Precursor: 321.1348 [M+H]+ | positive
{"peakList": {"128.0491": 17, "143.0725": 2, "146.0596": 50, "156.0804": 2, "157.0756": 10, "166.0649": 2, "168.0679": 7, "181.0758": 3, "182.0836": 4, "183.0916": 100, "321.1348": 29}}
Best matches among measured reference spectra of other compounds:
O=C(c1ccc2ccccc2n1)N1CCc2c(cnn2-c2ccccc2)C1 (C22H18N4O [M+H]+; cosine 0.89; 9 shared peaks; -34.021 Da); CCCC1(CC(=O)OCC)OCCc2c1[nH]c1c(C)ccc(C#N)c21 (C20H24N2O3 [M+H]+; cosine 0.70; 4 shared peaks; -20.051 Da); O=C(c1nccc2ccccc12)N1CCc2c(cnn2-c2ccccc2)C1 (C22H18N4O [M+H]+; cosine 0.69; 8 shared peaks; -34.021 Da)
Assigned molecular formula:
C18H16N4O2
SMILES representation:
C1C(Oc2ccnc(C(N)=O)c2)CN1c1ccc2ccccc2n1
Instrument:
Orbitrap ID-X
Which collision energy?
merged NCE 20/30/60
